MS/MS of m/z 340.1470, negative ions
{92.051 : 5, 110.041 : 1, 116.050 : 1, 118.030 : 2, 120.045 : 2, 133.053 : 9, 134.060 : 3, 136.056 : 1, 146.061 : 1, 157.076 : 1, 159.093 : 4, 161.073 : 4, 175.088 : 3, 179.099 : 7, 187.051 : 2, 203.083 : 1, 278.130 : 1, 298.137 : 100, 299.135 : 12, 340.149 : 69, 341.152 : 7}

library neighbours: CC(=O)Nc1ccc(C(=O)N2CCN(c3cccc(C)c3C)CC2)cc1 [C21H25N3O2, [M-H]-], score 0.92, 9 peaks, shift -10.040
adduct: [M-H]-
candidate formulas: C19H20FN3O2 (+0.9 ppm), C14H20F5N3O (+4.8 ppm), C12H17F2N9O (+5.5 ppm), C16H24FN3O2S (-8.9 ppm); 42 CHNOPSFCl formulas within 10 ppm
formula: C19H20FN3O2
neutral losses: C2H2O (ketene) to 298.137
groups: amide, aniline nitrogen, benzene ring, piperazine, aryl fluoride
smiles: CC(=O)Nc1ccc(C(=O)N2CCN(c3ccccc3F)CC2)cc1
name: N-{4-[4-(2-fluorophenyl)piperazine-1-carbonyl]phenyl}acetamide
instrument: Bruker timsTOF Pro 2
collision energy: 40 eV
ccs: 191.9
